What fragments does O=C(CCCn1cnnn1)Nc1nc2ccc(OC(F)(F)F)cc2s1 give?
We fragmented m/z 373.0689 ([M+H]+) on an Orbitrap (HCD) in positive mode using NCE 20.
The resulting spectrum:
56.049; 31 / 69.033; 23 / 83.060; 36 / 86.060; 76 / 111.055; 108 / 139.061; 20 / 235.015; 351 / 260.010; 239 / 260.994; 73 / 302.057; 397 / 303.041; 999 / 373.069; 31
